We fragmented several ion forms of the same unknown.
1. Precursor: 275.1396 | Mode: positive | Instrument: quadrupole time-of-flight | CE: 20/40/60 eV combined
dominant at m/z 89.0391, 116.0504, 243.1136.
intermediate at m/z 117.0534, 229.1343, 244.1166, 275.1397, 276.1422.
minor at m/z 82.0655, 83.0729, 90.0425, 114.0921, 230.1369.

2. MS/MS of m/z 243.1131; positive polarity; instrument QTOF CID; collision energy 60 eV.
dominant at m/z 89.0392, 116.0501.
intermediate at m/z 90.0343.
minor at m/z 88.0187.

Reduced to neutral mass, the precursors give 274.1323 from 275.1396 as [M+H]+, 274.1320 from 243.1131 as [M+H-CH3OH]+.
FORMULA	C15H18N2O3
FRAGMENTS	from the [M+H]+ precursor, 243.1136 C14H15N2O2+; 229.1343 C14H17N2O+; 116.0504 C8H6N+; 89.0391 C7H5+; 82.0655 C5H8N+
SMILES	C1(COC)(C(=O)O)CCCN1Cc1cccc(C#N)c1
